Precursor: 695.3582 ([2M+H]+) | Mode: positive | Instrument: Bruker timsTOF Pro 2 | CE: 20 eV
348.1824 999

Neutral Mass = 347.1746
Formula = C20H21N5O
Fragments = 348.1824 C20H22N5O+
